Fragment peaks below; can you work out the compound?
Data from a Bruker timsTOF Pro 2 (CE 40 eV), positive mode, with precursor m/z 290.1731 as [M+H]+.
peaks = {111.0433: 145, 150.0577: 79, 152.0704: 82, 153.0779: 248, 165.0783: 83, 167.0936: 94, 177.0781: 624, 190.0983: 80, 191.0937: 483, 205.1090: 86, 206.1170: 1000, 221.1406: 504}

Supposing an [M+H]+ ion, M works out to 290.1731 - 1.0073 = 289.1658 Da.
Accurate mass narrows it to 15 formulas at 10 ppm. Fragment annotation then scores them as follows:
C10H20FN7O2 -1.5 ppm, 98%
C13H19N7O +2.5 ppm, 98%
C17H23NO3 -6.8 ppm, 98%
In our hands C13H19N7O and C17H23NO3 covered the product ions equally; we went with C13H19N7O (+2.5 ppm, RDBE 8).
Main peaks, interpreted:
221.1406 C11H17N4O+, loss of C2H3N3
191.0937 C9H11N4O+, loss of C4H9N3
177.0781 C8H9N4O+, loss of C5H11N3
167.0936 C7H11N4O+, loss of C6H9N3
153.0779 C6H9N4O+, loss of C7H11N3
Substructure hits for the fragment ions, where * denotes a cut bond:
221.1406 *CC1CCN(c2ncnc(N)c2OC)CC1
191.0937 *Oc1c(N)ncnc1N1CCC(*)CC1
Solution: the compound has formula C13H19N7O and SMILES COc1c(N)ncnc1N1CCC(Cn2cnnc2)CC1.
